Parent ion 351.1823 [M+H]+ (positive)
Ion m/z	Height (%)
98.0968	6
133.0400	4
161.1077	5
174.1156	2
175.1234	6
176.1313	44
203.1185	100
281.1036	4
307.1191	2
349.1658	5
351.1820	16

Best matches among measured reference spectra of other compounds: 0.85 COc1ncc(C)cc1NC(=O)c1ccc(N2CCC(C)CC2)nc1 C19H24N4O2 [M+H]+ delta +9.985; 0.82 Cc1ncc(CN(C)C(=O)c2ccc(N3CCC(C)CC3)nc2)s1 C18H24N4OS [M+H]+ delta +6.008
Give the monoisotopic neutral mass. 350.1743
Composition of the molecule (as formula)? C20H22N4O2
Precursor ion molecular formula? C20H23N4O2+
Structure, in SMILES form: COc1ccccc1-c1noc(-c2ccc(N3CCC(C)CC3)nc2)n1
MS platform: Bruker timsTOF Pro 2
Which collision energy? 40 eV
CCS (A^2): 196.4
